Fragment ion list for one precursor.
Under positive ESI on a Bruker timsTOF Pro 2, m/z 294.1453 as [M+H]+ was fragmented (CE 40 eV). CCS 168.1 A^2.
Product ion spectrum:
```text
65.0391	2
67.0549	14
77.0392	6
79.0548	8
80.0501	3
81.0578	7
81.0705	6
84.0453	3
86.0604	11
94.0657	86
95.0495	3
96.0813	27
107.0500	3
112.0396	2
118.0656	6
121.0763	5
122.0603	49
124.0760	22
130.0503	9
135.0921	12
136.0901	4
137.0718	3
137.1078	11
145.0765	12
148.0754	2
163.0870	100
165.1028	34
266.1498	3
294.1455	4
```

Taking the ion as [M+H]+, the neutral mass is 294.1453 - 1.0073 = 293.1380 Da.
With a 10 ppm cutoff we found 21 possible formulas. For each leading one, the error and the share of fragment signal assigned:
C14H19N3O4 +1.6 ppm, 98%
C8H20N7O3P +5.1 ppm, 97%
C12H16FN7O -6.9 ppm, 95%
C14H20ClN5 -9.2 ppm, 77%
Consensus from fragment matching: C14H19N3O4 (+1.6 ppm error, RDBE 7).
Top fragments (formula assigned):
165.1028 C9H13N2O+, loss of C5H7NO3
163.0870 C9H11N2O+, loss of C5H9NO3
145.0765 C9H9N2+, loss of C5H11NO4
137.1078 C8H13N2+, loss of C6H7NO4
135.0921 C8H11N2+, loss of C6H9NO4
130.0503 C5H8NO3+, loss of C9H12N2O
121.0763 C7H9N2+, loss of C7H11NO4
118.0656 C8H8N+, loss of C6H12N2O4
86.0604 C4H8NO+, loss of C10H12N2O3
The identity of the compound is c1(C(C)C)nc(C)ncc1C(=O)N1CCOC(C(=O)O)C1, formula C14H19N3O4.
